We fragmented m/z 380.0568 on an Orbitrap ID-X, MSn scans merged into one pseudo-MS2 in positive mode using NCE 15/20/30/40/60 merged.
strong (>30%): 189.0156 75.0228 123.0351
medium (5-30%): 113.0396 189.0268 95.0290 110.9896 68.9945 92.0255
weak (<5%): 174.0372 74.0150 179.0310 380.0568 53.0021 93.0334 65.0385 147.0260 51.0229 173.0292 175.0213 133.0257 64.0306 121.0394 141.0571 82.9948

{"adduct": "[M+H-H2O]+", "precursor_ion": "C18H13F3NO3S+", "formula": "C18H14F3NO4S", "rdbe": "11", "groups": "amide, alcohol, benzene ring, furan, thiophene, trifluoromethyl", "smiles": "O=C(NCC(O)c1ccc(-c2cccs2)o1)c1ccc(OC(F)(F)F)cc1"}
